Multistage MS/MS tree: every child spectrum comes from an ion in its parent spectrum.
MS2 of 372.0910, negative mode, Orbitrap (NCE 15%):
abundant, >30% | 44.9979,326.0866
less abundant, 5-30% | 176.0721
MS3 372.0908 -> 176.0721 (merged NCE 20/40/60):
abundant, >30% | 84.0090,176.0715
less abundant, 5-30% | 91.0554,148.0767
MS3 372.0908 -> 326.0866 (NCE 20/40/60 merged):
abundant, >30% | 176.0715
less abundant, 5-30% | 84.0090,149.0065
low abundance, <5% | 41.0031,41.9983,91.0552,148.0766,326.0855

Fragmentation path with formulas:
C19H18NO5S- -(C9H8O3S)-> C10H10NO2-
C19H18NO5S- -(CH2O2)-> C18H16NO3S-
adduct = [M+HCOO]-
formula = C18H17NO3S
smiles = Cc1ccccc1C(=O)NCC(O)c1ccc(-c2ccsc2)o1
